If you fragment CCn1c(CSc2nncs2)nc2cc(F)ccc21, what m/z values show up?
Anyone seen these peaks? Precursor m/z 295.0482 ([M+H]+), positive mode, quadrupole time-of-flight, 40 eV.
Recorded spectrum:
|m/z|Intensity|label|
|---|---|---|
|109.0452|0.09|C7H6F+|
|110.0405|0.07||
|122.0404|0.03||
|136.0560|0.16||
|137.0526|0.09|C7H6FN2+|
|149.0515|0.29|C8H6FN2+|
|151.0668|0.04|C8H8FN2+|
|162.0591|0.03|C9H7FN2+|
|165.0829|0.02|C9H10FN2+|
|175.0670|0.14|C10H8FN2+|
|177.0826|1.00|C10H10FN2+|
|181.0235|0.07|C8H6FN2S+|
|209.0548|0.17|C10H10FN2S+|
Collision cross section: 161.6
